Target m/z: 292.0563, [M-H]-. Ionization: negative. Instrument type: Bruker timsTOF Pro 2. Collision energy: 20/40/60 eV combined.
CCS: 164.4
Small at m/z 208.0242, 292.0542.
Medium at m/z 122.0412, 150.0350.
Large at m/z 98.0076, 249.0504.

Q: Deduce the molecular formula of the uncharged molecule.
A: C13H12FN3O2S
Q: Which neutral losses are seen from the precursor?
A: CHNO (isocyanic acid) to 249.0504
Q: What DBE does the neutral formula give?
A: 9
Q: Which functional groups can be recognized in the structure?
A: amide; benzene ring; aryl fluoride
Q: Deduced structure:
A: Cc1nscc1C(=O)NC(C(N)=O)c1ccc(F)cc1
